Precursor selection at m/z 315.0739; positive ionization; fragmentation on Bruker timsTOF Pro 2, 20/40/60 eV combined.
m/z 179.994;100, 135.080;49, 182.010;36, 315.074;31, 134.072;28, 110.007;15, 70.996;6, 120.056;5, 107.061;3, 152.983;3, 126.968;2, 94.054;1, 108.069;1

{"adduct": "[M+H]+", "formula": "C15H14N4S2", "precursor_ion": "C15H15N4S2+", "fragments": "182.010 C8H8NS2+; 179.994 C8H6NS2+; 135.080 C7H9N3+; 134.072 C7H8N3+; 120.056 C6H6N3+; 110.007 C5H4NS+; 107.061 C6H7N2+", "groups": "tertiary amine, thiophene, thiazole, pyrimidine", "smiles": "C(c1csc(-c2ccsc2)n1)N1CCc2cncnc2C1", "name": "4-({5H,6H,7H,8H-pyrido[3,4-d]pyrimidin-7-yl}methyl)-2-(thiophen-3-yl)-1,3-thiazole"}
